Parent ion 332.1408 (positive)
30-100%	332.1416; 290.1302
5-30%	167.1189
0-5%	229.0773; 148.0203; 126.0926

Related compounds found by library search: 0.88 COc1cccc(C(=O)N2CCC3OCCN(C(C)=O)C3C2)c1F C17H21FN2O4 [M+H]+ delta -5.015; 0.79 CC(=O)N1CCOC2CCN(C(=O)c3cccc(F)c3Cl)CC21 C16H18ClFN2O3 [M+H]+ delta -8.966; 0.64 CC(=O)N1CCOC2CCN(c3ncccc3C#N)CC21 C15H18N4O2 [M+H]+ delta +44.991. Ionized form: [M+H]+. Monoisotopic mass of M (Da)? 331.1332. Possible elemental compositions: C17H18FN3O3 (+0.9 ppm), C13H22F4NO2P (+3.3 ppm), C13H14FN9O (+9.0 ppm), C14H28Cl2FNS (+9.6 ppm); 54 CHNOPSFCl formulas within 10 ppm. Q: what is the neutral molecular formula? C17H18FN3O3. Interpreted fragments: 290.1302 C15H17FN3O2+, 229.0773 C13H10FN2O+, 148.0203 C8H3FNO+. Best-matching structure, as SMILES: CC(=O)N1CCOC2CCN(C(=O)c3ccc(F)c(C#N)c3)CC21. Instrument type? Bruker timsTOF Pro 2. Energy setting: 20 eV. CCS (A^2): 176.4.
